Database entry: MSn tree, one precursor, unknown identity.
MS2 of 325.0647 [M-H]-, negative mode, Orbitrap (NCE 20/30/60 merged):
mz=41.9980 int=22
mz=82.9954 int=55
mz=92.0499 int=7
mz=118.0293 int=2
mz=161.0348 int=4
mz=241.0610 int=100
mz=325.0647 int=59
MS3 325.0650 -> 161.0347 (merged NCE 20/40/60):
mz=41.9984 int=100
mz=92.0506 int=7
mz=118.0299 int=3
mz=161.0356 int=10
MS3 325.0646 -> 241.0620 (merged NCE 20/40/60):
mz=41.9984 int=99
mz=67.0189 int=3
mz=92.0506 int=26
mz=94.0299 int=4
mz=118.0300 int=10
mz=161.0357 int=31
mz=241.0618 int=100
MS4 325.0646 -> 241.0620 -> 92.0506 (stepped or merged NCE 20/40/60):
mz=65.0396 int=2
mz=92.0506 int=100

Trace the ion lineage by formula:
C17H13N2O3S- -(C9H8OS)-> C8H5N2O2-
C17H13N2O3S- -(C4H4S)-> C13H9N2O3- -(C7H3NO3)-> C6H6N-
{"formula": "C17H14N2O3S", "smiles": "O=C(NCc1ccco1)c1cccc(NC(=O)c2cccs2)c1"}
